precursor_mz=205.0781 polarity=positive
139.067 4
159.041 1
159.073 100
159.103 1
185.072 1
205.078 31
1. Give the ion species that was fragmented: [M+H]+
2. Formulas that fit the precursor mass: C8H10F2N2O2 (-1.0 ppm), C13H13Cl (+1.2 ppm), C11H9FN2O (+4.6 ppm); 5 CHNOPSFCl formulas within 5 ppm
3. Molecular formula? C8H10F2N2O2
4. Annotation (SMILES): Cc1cc(C(F)F)nn1C(C)C(=O)O
5. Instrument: Orbitrap ID-X
6. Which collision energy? NCE 20%
